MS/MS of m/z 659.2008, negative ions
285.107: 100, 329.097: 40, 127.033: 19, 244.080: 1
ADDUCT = [2M-H]-
FORMULA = C17H18N2O3S
RDBE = 10
SMILES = O=C(O)c1csc(CCNC(=O)C2CCCc3ccccc32)n1
INSTRUMENT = Bruker timsTOF Pro 2
COLLISION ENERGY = 40 eV
CCS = 246.4
